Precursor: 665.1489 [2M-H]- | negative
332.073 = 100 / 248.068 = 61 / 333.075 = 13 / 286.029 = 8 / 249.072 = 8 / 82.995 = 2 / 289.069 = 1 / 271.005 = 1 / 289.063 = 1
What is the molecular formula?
C15H15N3O4S
Structure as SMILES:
c1ccsc1C1C(C(=O)OCC)=C(C)Nc2[nH]c(=O)[nH]c(=O)c21
Instrument:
Bruker timsTOF Pro 2
Which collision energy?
40 eV
Collision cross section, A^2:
259.0
